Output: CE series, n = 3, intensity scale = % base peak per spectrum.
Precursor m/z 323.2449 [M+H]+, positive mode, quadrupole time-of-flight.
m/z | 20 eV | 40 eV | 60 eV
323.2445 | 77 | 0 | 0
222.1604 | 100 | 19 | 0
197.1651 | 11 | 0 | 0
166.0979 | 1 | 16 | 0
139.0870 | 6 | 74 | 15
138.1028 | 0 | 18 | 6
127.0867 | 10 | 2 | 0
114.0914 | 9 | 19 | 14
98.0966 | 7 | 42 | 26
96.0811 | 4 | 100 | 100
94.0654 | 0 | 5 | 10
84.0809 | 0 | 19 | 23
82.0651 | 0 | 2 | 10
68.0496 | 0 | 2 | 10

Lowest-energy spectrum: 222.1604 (C12H20N3O+) on top. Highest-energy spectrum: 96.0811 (C6H10N+) on top.
{"fragments": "222.1604 C12H20N3O+; 197.1651 C11H21N2O+; 166.0979 C8H12N3O+; 139.0870 C7H11N2O+; 138.1028 C7H12N3+; 127.0867 C6H11N2O+; 114.0914 C6H12NO+; 98.0966 C6H12N+", "formula": "C17H30N4O2", "smiles": "C1CC(CN2CCCC2CO)N(Cc2nc(CC(C)C)no2)C1"}
